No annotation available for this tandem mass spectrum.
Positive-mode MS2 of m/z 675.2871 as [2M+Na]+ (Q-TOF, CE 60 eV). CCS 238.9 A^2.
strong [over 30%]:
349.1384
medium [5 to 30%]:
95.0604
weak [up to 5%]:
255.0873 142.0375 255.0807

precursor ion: C32H36N12NaO4+
fragments: 349.1384 C16H18N6NaO2+; 95.0604 C5H7N2+
formula: C16H18N6O2
groups: amide, pyridine, pyrazole
smiles: CN(Cc1cnn(C)c1)C(=O)CCc1nc(-c2ccccn2)no1
